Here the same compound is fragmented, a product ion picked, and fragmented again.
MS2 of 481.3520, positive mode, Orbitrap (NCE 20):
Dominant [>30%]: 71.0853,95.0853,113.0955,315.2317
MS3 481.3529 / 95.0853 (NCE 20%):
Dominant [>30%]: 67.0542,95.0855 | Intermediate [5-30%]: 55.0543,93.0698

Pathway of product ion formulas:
C28H49O6+, minus C21H38O6 gives C7H11+
adduct	[M+H]+
formula	C28H48O6
class	Steroid lactones
smiles	C12(C)CCC3C(COC(=O)C4CC(O)C(O)CC43C)C1CCC2C(C)C(O)C(O)C(C)C(C)C
reported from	Vicia faba, Catharanthus roseus, Arabidopsis thaliana, Fagopyrum esculentum and 7 more
